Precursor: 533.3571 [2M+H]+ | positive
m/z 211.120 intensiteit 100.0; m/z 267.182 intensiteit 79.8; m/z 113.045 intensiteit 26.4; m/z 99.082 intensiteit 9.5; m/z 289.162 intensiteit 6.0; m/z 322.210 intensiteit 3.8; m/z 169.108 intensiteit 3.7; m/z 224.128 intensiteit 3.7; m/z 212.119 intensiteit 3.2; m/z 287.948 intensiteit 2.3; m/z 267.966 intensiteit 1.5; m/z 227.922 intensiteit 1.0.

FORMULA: C13H22N4O2
PRECURSOR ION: C26H45N8O4+
GROUPS: amide
SMILES: CC1(NC(=O)c2ncn(C(C)(C)C)n2)CCCOC1
INSTRUMENT: Bruker timsTOF Pro 2
COLLISION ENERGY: 40 eV
CCS: 236.4
